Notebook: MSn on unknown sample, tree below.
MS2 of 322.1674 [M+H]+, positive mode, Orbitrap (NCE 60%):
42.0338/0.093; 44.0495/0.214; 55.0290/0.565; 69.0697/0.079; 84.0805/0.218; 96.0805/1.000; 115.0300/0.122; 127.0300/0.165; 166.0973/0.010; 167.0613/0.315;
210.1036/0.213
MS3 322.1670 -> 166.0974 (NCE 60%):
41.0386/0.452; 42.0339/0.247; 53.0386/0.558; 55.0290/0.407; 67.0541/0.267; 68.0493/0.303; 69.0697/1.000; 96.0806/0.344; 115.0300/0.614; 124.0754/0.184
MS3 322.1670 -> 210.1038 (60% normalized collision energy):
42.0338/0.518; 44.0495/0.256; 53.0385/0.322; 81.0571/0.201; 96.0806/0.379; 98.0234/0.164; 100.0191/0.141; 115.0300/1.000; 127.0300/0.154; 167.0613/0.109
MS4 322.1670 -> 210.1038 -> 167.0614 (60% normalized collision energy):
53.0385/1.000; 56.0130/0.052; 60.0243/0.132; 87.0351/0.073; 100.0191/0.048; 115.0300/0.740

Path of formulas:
C15H21FN5O2+ -(C7H9FN2O)-> C8H12N3O+
C15H21FN5O2+ -(C5H8N2O)-> C10H13FN3O+ -(C2H5N)-> C8H8FN2O+
formula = C15H20FN5O2
smiles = CC(C)c1noc(CN2CCC(Oc3ncc(F)cn3)CC2)n1
